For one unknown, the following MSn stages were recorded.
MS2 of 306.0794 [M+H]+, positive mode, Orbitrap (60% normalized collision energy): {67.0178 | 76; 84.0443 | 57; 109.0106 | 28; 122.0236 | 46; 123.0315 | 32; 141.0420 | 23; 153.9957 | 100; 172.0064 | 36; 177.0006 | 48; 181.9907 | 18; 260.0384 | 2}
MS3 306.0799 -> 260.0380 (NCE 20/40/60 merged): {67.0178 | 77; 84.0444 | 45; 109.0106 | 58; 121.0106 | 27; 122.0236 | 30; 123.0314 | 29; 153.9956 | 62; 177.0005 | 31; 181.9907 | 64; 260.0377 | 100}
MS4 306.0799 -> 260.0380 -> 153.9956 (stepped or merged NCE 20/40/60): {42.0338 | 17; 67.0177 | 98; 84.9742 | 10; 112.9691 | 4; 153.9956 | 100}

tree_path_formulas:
C15H16NO4S+ -(C2H6O)-> C13H10NO3S+ -(C7H6O)-> C6H4NO2S+
Neutral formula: C15H15NO4S. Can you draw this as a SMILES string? CCOC(=O)c1c(C)[nH]c(=O)c(Sc2ccccc2)c1O.
